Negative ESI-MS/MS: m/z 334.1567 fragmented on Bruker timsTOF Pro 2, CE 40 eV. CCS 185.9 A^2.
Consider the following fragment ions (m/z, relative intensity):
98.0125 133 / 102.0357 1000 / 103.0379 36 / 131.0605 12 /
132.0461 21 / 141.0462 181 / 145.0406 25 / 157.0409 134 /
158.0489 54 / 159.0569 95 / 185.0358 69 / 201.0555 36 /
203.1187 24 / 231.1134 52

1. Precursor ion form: [M-H]-
2. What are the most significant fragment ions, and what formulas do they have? 157.0409 C9H5N2O-; 141.0462 C9H5N2-; 102.0357 C7H4N-
3. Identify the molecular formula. C20H21N3O2
4. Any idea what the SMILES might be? C(NC(=O)c1ccc(C#N)cc1)C(=O)NC(C)(C)c1cccc(C)c1
